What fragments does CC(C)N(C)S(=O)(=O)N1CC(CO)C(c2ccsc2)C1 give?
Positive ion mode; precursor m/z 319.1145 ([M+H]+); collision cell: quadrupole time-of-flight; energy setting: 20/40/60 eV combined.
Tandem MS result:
93.996 114
97.011 275
123.026 767
137.043 348
149.041 271
164.053 182
165.066 137
166.069 135
182.064 171
259.058 248
277.068 999
319.115 582
